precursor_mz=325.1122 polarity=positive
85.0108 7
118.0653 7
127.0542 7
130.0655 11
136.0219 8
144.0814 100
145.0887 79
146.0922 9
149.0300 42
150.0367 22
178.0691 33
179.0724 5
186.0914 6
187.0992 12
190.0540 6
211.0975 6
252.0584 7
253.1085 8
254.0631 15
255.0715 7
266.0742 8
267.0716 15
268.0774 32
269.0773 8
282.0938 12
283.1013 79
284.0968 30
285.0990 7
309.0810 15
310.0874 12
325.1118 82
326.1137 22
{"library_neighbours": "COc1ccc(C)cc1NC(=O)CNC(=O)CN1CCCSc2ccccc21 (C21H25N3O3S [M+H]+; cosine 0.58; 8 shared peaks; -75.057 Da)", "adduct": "[M+H]+", "neutral_mass": "324.1045", "formula": "C17H16N4OS", "fragments": "310.0874 C16H14N4OS+; 309.0810 C16H13N4OS+; 283.1013 C15H15N4S+; 267.0716 C14H11N4S+; 266.0742 C15H12N3S+; 255.0715 C13H11N4S+; 252.0584 C14H10N3S+; 118.0653 C8H8N+", "name": "N-{4-[5-ethyl-2-(pyrazin-2-yl)-1,3-thiazol-4-yl]phenyl}acetamide", "smiles": "CCc1sc(-c2cnccn2)nc1-c1ccc(NC(C)=O)cc1", "instrument": "Bruker timsTOF Pro 2", "collision_energy": "40 eV", "ccs": "180.3"}
